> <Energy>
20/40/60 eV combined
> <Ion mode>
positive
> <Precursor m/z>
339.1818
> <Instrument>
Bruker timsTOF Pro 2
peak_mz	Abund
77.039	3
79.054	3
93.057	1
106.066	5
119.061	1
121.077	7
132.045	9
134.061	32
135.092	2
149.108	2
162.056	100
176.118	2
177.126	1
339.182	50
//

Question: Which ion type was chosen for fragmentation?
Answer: [M+H]+
Question: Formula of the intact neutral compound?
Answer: C19H22N4O2
Question: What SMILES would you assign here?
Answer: Cc1ccncc1N1CCN(Cc2ccc3c(c2)NC(=O)CO3)CC1
Question: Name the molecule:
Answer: 6-{[4-(4-methylpyridin-3-yl)piperazin-1-yl]methyl}-3,4-dihydro-2H-1,4-benzoxazin-3-one
